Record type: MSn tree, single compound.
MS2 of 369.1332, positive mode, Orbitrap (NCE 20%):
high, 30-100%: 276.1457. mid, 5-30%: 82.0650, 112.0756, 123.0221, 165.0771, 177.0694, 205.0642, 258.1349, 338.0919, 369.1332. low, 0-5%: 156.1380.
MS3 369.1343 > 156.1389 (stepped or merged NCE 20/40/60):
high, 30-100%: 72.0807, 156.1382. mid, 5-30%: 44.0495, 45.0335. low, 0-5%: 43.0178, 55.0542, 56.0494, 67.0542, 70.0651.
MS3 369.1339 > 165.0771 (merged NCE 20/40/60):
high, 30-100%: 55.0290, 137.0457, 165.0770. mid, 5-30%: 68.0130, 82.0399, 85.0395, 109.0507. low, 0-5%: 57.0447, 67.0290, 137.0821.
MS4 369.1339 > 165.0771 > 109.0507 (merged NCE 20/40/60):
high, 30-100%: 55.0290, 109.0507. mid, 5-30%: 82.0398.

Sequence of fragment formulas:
C14H21N6O4S+ -(C7H12N2O3S)-> C7H9N4O+ -(C3H4O)-> C4H5N4+
1. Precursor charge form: [M+H]+
2. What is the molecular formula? C14H20N6O4S
3. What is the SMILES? CCOc1cnc(-c2noc(C3CCN(S(=O)(=O)NC)CC3)n2)cn1
